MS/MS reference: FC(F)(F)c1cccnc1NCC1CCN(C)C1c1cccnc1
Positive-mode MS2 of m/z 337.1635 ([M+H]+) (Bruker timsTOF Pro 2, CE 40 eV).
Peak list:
HIGH [over 30%]: m/z 96.081 [C6H10N+] 120.081 [C8H10N+] 128.031 [C6H4F2N+] 155.042 [C7H5F2N2+] 175.048 [C7H6F3N2+]
MID [5 to 30%]: m/z 80.050 [C5H6N+] 94.065 [C6H8N+] 106.066 [C7H8N+] 117.058 130.067 [C9H8N+] 132.081 [C9H10N+] 144.082 [C10H10N+] 163.124 [C10H15N2+] 173.107 [C11H13N2+] 175.124 [C11H15N2+]
LOW [up to 5%]: m/z 83.073 [C5H9N+] 92.050 [C6H6N+] 118.066 [C8H8N+] 161.108 [C10H13N2+] 213.063 [C10H8F3N2+]
